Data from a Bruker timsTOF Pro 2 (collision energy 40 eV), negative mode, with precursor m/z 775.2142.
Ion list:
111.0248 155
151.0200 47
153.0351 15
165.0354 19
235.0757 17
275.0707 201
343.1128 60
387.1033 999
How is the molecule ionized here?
[2M-H]-
Composition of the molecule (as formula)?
C16H21FN2O6S
SMILES:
CS(=O)(=O)N1CCC(N(CC(=O)O)C(=O)COc2ccc(F)cc2)CC1
